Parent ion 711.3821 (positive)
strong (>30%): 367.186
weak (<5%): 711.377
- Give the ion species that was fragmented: [2M+Na]+
- Formula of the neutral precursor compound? C17H24N6O2
- Formula, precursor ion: C34H48N12NaO4+
- What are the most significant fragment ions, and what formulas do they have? 367.186 C17H24N6NaO2+
- Instrument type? Bruker timsTOF Pro 2
- Collision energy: 20 eV
- CCS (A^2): 255.6
